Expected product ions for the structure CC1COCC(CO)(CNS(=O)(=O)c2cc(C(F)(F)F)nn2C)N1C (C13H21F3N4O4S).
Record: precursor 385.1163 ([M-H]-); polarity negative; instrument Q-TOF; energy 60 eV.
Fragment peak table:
228.0062 24% C5H5F3N3O2S-, 212.9962 11% C5H4F3N2O2S-, 149.0331 100% C5H4F3N2-, 129.0268 5% C5H3F2N2-, 79.0307 21% C4H3N2-, 77.9660 16% NO2S-, 68.9967 9% CF3-
